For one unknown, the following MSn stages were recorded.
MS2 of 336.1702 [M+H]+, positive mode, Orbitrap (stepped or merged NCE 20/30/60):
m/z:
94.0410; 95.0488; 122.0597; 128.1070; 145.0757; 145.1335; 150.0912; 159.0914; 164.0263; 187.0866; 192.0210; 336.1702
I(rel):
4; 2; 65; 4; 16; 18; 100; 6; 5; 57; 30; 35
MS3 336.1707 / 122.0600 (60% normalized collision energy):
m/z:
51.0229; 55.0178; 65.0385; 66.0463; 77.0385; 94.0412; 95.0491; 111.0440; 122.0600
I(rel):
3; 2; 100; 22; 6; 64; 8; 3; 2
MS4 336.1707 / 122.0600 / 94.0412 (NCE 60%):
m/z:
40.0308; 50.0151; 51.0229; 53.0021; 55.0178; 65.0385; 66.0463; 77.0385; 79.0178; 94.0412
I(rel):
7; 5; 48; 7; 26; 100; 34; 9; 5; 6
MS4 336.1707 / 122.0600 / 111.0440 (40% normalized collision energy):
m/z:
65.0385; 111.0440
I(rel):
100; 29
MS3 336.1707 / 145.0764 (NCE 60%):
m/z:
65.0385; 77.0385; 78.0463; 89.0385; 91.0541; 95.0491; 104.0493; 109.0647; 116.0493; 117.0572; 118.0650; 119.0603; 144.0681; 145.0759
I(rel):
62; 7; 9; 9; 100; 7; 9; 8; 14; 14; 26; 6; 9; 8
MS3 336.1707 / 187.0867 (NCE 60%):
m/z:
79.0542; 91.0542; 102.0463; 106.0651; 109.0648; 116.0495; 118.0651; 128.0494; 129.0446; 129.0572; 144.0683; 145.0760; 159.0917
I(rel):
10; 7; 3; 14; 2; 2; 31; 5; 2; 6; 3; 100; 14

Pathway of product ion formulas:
C20H22N3O2+, minus C13H14N2O gives C7H8NO+, minus CH2N gives C6H6O+
C20H22N3O2+, minus C11H13NO2 gives C9H9N2+
C20H22N3O2+, minus C9H11NO gives C11H11N2O+
- Anyone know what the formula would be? C20H21N3O2
- Structure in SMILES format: CCOc1ccc(N2CC(c3nc4ccc(C)cc4[nH]3)CC2=O)cc1
